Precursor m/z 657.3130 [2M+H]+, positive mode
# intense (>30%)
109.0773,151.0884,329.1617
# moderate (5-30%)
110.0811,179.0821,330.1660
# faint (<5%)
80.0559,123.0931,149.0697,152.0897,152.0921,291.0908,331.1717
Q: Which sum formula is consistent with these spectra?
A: C17H20N4O3
Q: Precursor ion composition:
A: C34H41N8O6+
Q: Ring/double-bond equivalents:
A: 10
Q: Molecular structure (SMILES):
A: o1nc(-c2ccc(OC)c(OC)c2)nc1CCc1c(C)n[nH]c1C
Q: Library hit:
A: 3-(3,4-dimethoxyphenyl)-5-[2-(3,5-dimethyl-1H-pyrazol-4-yl)ethyl]-1,2,4-oxadiazole
Q: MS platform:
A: Bruker timsTOF Pro 2
Q: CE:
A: 40 eV
Q: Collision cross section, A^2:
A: 236.7
